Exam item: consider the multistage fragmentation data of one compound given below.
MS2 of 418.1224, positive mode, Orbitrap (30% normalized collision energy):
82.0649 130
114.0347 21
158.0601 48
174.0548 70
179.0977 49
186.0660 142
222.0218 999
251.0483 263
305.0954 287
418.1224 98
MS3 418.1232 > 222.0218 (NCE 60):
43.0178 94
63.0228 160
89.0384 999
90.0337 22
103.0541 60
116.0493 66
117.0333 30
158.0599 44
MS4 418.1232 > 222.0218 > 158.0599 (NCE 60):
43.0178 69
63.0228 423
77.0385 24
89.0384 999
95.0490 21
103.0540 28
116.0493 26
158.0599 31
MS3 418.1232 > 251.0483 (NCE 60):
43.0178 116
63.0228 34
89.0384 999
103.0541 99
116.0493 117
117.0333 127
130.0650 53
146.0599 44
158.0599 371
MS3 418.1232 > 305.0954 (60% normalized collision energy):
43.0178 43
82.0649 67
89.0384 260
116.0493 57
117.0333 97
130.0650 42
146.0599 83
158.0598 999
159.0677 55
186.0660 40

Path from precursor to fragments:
C20H21FN3O4S+ -(C10H13FN2O)-> C10H8NO3S+ -(O2S)-> C10H8NO+
C20H21FN3O4S+ -(C9H10FNO)-> C11H11N2O3S+
C20H21FN3O4S+ -(C5H4FNO)-> C15H17N2O3S+
Question: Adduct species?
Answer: [M+H]+
Question: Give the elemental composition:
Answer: C20H20FN3O4S
Question: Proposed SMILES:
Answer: Cc1nc(-c2ccc(S(=O)(=O)N3CCC(COc4ccc(F)cn4)C3)cc2)co1
